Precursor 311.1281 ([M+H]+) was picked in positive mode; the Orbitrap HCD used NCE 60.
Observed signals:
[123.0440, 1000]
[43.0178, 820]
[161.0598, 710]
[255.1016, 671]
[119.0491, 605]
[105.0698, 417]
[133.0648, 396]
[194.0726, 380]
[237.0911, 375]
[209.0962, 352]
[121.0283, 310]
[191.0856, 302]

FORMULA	C19H18O4
GROUPS	phenol; benzene ring; furan
SMILES	CCOc1cc(-c2ccc(O)cc2)cc(=O)c2c(C)oc(C)c12
NAME	8-ethoxy-6-(4-hydroxyphenyl)-1,3-dimethyl-4H-cyclohepta[c]furan-4-one
